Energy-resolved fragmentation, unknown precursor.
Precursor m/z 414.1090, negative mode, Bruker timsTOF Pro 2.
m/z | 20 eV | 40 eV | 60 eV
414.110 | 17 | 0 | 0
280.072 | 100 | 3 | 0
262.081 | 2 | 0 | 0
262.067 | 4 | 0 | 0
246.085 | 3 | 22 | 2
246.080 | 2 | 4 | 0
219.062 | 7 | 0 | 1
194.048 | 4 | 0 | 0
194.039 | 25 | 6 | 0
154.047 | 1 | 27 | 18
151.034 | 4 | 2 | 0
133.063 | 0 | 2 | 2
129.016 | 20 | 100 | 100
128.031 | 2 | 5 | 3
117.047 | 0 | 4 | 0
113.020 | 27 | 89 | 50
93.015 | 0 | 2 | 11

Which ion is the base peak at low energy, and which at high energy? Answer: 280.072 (C13H12F2N3S-) and 129.016 (C6H3F2O-), respectively.
Question: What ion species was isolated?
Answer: [M-H]-
Question: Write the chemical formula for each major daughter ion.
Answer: 280.072 C13H12F2N3S-; 194.039 C8H8N3OS-; 154.047 C8H6F2N-; 129.016 C6H3F2O-; 113.020 C6H3F2-; 93.015 C6H2F-
Question: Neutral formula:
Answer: C21H19F2N3O2S
Question: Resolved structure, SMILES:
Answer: Nc1nc2c(s1)CC(NC(=O)C(Oc1ccc(F)c(F)c1)c1ccccc1)CC2
